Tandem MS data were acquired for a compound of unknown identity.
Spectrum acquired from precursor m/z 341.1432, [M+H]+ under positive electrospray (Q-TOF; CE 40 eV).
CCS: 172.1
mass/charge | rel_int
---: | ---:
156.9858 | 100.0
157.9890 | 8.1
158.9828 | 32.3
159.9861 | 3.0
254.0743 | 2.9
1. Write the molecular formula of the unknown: C17H22ClFN2O2
2. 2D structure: Clc1cccc(F)c1C(=O)N1CCC(CN2CCOCC2)CC1
3. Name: 4-{[1-(2-chloro-6-fluorobenzoyl)piperidin-4-yl]methyl}morpholine
